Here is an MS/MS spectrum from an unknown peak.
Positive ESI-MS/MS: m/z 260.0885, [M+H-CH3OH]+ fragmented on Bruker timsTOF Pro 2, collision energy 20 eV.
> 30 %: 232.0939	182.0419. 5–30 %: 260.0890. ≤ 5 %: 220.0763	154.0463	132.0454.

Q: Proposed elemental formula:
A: C16H15F2NO2
Q: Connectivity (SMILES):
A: COC(C(=O)Nc1cccc(C(F)F)c1)c1ccccc1
